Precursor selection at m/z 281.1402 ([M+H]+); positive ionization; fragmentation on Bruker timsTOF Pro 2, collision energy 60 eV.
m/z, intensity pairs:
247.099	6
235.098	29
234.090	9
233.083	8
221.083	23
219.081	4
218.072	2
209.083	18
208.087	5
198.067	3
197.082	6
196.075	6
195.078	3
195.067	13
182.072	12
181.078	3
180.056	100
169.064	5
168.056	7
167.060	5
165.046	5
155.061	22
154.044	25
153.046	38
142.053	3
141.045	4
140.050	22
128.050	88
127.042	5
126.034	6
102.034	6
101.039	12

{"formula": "C16H16N4O", "smiles": "N#Cc1ccc(-c2cnc(N3CCCC(O)C3)nc2)cc1"}
